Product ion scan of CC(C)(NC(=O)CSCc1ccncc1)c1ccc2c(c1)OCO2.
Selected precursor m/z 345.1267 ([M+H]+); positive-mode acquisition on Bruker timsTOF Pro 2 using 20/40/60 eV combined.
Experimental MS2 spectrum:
77.0391 <3>[C6H5+] 79.0546 <5>[C6H7+] 80.0500 <16>[C5H6N+] 103.0546 <4>[C8H7+] 105.0704 <24>[C8H9+] 124.0220 <46>[C6H6NS+] 126.0188 <2> 133.0654 <17>[C9H9O+] 135.0445 <9> 163.0759 <100>[C10H11O2+] 183.0591 <6>[C8H11N2OS+] 345.1274 <39>[C18H21N2O3S+]
Ion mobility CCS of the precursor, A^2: 172.4
